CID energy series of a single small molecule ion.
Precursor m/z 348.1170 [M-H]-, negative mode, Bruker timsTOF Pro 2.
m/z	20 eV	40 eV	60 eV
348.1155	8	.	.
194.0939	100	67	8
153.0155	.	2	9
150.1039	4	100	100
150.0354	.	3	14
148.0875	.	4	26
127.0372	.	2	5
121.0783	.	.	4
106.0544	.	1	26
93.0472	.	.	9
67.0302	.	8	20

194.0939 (C9H12N3O2-) rules the low-energy spectrum, and 150.1039 (C8H12N3-) rules the high-energy one.
Which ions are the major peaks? 194.0939 C9H12N3O2-; 150.1039 C8H12N3-; 148.0875 C8H10N3-; 67.0302 C3H3N2-. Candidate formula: C17H17F2N3O3. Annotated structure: O=C(O)c1cn[nH]c1C1CCCCN1C(=O)Cc1ccc(F)cc1F.
